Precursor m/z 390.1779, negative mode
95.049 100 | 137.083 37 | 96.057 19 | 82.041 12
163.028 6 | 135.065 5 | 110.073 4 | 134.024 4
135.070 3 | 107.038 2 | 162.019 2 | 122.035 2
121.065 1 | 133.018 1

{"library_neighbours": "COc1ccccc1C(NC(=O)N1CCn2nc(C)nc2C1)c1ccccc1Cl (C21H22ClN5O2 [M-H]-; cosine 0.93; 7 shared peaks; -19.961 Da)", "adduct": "[M+HCOO]-", "formula": "C17H23N5O3", "fragments": "137.083 C6H9N4-; 110.073 C5H8N3-; 96.057 C4H6N3-; 95.049 C6H7O-; 82.041 C3H4N3-", "name": "N-[(3-ethoxy-4-methoxyphenyl)methyl]-2-methyl-5H,6H,7H,8H-[1,2,4]triazolo[1,5-a]pyrazine-7-carboxamide", "smiles": "c1(OC)ccc(CNC(=O)N2CCn3nc(C)nc3C2)cc1OCC", "instrument": "Bruker timsTOF Pro 2", "collision_energy": "60 eV", "ccs": "197.0"}
